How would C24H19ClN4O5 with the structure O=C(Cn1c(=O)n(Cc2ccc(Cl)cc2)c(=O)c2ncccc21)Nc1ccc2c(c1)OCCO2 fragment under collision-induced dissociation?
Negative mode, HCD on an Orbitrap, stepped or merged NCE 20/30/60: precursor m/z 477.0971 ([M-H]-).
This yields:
44.9977; 0.09 | 119.0250; 0.28 | 133.0404; 0.13 | 146.0363; 0.07 [C7H4N3O-] | 157.0282; 0.06 | 201.0181; 0.50 | 202.0259; 0.34 [C9H4N3O3-] | 286.0388; 1.00 [C14H9ClN3O2-] | 300.0533; 0.97 [C15H11ClN3O2-] | 326.0327; 0.79 [C16H9ClN3O3-] | 327.0406; 0.14 | 477.0960; 0.23 [C24H18ClN4O5-]
